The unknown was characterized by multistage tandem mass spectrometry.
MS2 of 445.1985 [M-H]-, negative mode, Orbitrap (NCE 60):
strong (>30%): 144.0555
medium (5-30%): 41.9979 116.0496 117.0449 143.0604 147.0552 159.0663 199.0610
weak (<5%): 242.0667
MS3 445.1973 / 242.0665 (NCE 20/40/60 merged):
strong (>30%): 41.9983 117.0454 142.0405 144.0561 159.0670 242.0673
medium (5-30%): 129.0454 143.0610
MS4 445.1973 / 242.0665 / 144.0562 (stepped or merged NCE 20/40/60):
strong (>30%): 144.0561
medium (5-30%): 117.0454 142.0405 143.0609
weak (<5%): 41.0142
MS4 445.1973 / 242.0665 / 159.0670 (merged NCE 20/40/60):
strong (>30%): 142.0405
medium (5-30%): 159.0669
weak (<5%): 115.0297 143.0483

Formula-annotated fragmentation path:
C24H25N6O3-, minus C13H17NO gives C11H8N5O2-, minus C3H2N2O2 gives C8H6N3-
C24H25N6O3-, minus C13H17NO gives C11H8N5O2-, minus C3HNO2 gives C8H7N4-
FORMULA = C24H26N6O3
SMILES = CC(C)(C)OC(=O)NC(Cc1c[nH]c2ccccc12)C(=O)NNc1ncnc2ccccc12
